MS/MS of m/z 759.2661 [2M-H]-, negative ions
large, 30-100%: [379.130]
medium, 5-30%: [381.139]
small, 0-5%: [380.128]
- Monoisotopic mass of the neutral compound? 380.1372
- What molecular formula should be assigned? C21H20N2O5
- MS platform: Bruker timsTOF Pro 2
- Collision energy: 20 eV
- CCS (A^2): 251.8
